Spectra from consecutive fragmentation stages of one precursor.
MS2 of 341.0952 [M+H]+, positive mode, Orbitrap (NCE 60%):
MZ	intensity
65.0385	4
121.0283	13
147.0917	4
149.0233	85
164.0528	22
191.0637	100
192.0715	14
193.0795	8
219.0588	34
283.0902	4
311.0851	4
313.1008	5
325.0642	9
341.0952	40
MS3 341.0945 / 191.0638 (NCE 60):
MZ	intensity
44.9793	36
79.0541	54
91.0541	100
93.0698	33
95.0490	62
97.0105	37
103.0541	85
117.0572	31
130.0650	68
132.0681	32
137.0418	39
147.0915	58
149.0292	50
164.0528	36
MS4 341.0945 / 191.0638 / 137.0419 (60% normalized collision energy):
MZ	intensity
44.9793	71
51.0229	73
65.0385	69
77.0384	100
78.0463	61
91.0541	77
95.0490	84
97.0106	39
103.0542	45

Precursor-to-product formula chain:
C18H17N2O3S+, minus C8H6O3 gives C10H11N2S+, minus C2H2N2 gives C8H9S+
Identify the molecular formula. C18H16N2O3S
Annotation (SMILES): c1cc2c(cc1C(=O)c1sc3nc(C)c(C)c(C)c3c1N)OCO2
